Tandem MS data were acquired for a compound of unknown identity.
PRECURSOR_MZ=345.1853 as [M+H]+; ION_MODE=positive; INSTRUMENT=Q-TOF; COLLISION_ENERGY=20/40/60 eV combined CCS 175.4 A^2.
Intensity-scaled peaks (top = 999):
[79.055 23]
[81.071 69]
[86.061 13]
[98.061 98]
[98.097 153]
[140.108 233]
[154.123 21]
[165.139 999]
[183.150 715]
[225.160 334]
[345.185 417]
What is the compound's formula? C16H28N2O4S. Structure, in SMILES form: CC(C)(C)S(=O)(=O)CC(=O)N1CCCCC1CN1CCCC1=O. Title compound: 1-({1-[2-(2-methylpropane-2-sulfonyl)acetyl]piperidin-2-yl}methyl)pyrrolidin-2-one.
